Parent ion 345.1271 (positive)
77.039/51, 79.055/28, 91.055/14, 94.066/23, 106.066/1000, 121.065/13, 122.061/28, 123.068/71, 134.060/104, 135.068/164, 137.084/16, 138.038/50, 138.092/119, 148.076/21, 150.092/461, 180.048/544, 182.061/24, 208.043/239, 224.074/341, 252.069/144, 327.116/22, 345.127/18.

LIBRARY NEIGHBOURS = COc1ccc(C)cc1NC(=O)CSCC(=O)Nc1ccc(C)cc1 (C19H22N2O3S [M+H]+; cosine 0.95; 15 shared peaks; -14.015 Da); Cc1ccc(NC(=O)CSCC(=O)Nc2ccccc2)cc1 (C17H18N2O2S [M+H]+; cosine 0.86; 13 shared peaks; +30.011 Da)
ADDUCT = [M+H]+
FORMULA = C18H20N2O3S
PRECURSOR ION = C18H21N2O3S+
DIAGNOSTIC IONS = 77.039 = phenyl
RDBE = 10
NAME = N-(2-methoxy-5-methylphenyl)-2-{[(phenylcarbamoyl)methyl]sulfanyl}acetamide
SMILES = Cc1ccc(OC)c(NC(=O)CSCC(=O)Nc2ccccc2)c1
INSTRUMENT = Bruker timsTOF Pro 2
COLLISION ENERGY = stepped 20/40/60 eV
CCS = 188.6
